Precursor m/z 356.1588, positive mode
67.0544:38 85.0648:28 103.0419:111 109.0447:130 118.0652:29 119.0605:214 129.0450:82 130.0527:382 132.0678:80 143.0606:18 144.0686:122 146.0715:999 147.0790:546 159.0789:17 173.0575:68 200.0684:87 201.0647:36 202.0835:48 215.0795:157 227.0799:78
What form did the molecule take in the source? [M+H]+. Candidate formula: C17H20F3N3O2. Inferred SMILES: FC(F)(F)CCc1ccc(NCc2noc(C3CCOCC3)n2)cc1. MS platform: Bruker timsTOF Pro 2. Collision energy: 60 eV. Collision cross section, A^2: 189.5.
